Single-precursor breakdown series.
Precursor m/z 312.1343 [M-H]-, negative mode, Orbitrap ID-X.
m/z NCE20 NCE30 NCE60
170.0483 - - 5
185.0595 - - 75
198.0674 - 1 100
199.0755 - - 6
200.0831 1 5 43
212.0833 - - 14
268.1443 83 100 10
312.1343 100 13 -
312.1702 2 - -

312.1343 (C17H18N3O3-) rules the low-energy spectrum, and 198.0674 (C11H8N3O-) rules the high-energy one.
FORMULA: C17H19N3O3
SMILES: COc1ccc(-c2cc(N3CCCC(C(=O)O)C3)ncn2)cc1
